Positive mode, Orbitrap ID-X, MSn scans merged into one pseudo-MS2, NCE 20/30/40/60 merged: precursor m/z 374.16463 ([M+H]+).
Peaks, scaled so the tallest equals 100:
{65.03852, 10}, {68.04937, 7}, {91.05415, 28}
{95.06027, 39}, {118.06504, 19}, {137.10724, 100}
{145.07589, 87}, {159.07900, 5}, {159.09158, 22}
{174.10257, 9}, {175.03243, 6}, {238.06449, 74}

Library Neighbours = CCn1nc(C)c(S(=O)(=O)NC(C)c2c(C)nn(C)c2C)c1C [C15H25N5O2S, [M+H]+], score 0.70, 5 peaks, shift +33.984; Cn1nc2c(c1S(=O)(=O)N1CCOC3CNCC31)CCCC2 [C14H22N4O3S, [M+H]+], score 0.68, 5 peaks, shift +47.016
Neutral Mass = 373.1572
Candidate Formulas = C18H23N5O2S (+0.3 ppm), C16H17F2N9 (-0.4 ppm), C11H26ClFN7O2P (+4.1 ppm); 35 CHNOPSFCl formulas within 5 ppm
Formula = C18H23N5O2S
Fragments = 238.06449 C10H12N3O2S+, 159.09158 C10H11N2+, 145.07589 C9H9N2+, 137.10724 C8H13N2+, 95.06027 C5H7N2+
Smiles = Cn1nc2c(c1S(=O)(=O)NCCc1nn(C)c3ccccc13)CCCC2
